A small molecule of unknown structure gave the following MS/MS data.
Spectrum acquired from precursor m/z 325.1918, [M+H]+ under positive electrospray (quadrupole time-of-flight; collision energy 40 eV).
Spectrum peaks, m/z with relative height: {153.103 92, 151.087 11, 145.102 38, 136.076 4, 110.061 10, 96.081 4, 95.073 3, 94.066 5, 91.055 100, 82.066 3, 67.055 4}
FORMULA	C20H24N2O2
SMILES	C1CC(C(=O)N2CCC(c3ncco3)CC2)C(c2ccccc2)C1
